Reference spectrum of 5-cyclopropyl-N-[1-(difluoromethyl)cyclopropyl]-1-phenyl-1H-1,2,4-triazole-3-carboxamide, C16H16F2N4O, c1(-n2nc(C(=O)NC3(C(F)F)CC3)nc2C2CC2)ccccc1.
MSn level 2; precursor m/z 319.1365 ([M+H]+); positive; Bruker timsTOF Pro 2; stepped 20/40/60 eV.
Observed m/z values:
{77.0390, 8} C6H5+ | {90.0346, 5} | {117.0454, 28} | {212.0826, 100} C12H10N3O+ | {230.0935, 5} | {279.1254, 6} C16H15N4O+ | {299.1319, 9} C16H16FN4O+ | {319.1374, 55} C16H17F2N4O+
CCS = 179.5
